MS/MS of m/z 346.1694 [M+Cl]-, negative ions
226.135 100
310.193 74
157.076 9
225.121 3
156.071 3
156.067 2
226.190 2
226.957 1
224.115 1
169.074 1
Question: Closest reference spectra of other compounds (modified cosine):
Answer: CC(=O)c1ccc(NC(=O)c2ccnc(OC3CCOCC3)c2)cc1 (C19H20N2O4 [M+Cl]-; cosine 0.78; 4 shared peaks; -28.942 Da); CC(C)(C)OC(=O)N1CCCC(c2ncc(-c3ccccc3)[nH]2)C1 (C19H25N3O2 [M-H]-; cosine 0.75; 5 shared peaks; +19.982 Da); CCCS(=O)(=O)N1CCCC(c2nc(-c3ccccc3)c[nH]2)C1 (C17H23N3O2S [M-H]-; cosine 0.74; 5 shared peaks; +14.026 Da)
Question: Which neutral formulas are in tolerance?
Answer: C19H25N3O (+0.8 ppm), C17H30NO2P (-4.6 ppm), C18H30ClNO (-5.1 ppm), C13H30ClN3O3 (+7.8 ppm); 15 CHNOPSFCl formulas within 10 ppm
Question: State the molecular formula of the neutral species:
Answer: C19H25N3O
Question: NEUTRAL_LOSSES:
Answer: ClH (hydrogen chloride) to 310.193
Question: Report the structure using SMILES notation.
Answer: CC(C)CC(=O)N1CCCC(c2nc(-c3ccccc3)c[nH]2)C1
Question: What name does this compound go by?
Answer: 3-methyl-1-[3-(4-phenyl-1H-imidazol-2-yl)piperidin-1-yl]butan-1-one
Question: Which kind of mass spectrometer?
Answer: Bruker timsTOF Pro 2
Question: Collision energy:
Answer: stepped 20/40/60 eV
Question: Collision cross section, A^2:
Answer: 271.4
